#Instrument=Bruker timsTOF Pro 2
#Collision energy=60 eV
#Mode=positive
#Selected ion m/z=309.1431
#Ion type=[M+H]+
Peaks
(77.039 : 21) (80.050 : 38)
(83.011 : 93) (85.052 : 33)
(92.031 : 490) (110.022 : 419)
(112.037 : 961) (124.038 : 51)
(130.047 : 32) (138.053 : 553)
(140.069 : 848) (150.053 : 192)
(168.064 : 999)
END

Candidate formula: C13H19F3N2O3
Structure, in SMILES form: O=C(NC1CC2CCC1O2)C1COCCN1CC(F)(F)F
